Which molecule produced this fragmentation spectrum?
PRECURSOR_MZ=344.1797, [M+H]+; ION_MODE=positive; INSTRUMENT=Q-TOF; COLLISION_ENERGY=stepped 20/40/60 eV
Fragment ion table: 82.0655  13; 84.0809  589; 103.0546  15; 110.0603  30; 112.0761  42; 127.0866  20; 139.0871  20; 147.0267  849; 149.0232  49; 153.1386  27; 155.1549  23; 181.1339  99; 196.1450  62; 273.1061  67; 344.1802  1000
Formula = C19H25N3OS
Smiles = O=C(NCc1csc2ccccc12)N1CCCC(N2CCCC2)C1
